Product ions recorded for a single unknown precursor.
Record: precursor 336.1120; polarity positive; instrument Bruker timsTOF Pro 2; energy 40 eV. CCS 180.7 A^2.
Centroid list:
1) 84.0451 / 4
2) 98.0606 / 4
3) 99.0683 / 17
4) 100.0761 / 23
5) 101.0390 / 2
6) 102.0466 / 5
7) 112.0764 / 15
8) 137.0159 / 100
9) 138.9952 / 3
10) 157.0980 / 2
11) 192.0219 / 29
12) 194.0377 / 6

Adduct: [M+H]+
Neutral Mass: 335.1037
Precursor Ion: C16H19ClN3O3+
Fragments: 192.0219 C10H7ClNO+, 100.0761 C5H10NO+, 99.0683 C5H9NO+
Diagnostic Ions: 100.0761 = methylene-morpholinium
Formula: C16H18ClN3O3
Rdbe: 9
Groups: amide, tertiary amine, benzene ring, morpholine, aryl chloride
Smiles: CC1OCCN(Cc2ncc(-c3cccc(Cl)c3)o2)C1C(N)=O
